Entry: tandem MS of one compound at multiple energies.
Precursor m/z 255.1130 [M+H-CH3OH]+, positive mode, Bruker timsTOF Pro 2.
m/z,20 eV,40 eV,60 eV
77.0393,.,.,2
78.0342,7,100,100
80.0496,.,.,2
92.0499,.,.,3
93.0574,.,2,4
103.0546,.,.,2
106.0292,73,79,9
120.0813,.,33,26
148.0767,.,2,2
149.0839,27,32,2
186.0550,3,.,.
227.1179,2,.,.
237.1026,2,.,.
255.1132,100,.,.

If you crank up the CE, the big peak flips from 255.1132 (C15H15N2O2+) to 78.0342 (C5H4N+).
FORMULA	C16H18N2O3
SMILES	COCc1ccc(C2CCCN2C(=O)c2cccnc2)o1
NAME	3-{2-[5-(methoxymethyl)furan-2-yl]pyrrolidine-1-carbonyl}pyridine
